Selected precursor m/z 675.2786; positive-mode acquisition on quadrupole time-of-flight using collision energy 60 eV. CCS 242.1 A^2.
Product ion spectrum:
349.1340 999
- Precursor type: [2M+Na]+
- Monoisotopic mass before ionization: 326.1442
- Identify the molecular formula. C16H20F2N2O3
